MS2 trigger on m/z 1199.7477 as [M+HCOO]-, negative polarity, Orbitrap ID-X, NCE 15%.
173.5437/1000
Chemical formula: C52H98N16O13.
